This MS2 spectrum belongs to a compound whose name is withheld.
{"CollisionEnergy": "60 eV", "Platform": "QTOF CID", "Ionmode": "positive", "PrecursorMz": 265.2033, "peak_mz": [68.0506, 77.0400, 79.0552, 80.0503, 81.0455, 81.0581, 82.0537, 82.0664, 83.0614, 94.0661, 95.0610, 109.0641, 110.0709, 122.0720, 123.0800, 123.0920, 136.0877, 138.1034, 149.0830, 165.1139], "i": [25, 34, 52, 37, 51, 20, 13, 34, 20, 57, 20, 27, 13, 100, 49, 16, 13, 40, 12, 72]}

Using [M+H]+, the arithmetic 265.2033 - 1.0073 gives 264.1960 Da for M.
10 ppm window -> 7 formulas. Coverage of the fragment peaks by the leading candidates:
C14H24N4O +3.8 ppm, 100%
C13H28O5 +8.9 ppm, 12%
C7H21FN10 +9.7 ppm, 37%
Highest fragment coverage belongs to C14H24N4O, which deviates by +3.8 ppm and has RDBE 5.
Observed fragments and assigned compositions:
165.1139 C8H13N4+, loss of C6H12O
138.1034 C7H12N3+, loss of C7H13NO
122.0720 C6H8N3+, loss of C8H17NO
109.0641 C7H9O+, loss of C7H16N4
94.0661 C6H8N+, loss of C8H17N3O
82.0664 C5H8N+, loss of C9H17N3O
80.0503 C5H6N+, loss of C9H19N3O
79.0552 C6H7+, loss of C8H18N4O
77.0400 C6H5+, loss of C8H20N4O
So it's CCc1nnc(N2CCC(OC)CC2C)nc1CC, which fits C14H24N4O.
